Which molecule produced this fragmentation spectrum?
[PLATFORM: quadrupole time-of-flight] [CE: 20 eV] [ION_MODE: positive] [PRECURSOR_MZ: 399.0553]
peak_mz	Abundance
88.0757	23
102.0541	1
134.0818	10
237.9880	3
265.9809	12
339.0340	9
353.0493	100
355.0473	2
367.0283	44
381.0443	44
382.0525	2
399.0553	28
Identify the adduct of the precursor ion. [M+H]+. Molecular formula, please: C16H19BrN2O5. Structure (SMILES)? COCCN(CC(=O)O)C(=O)C1CCN(c2ccccc2Br)C1=O.
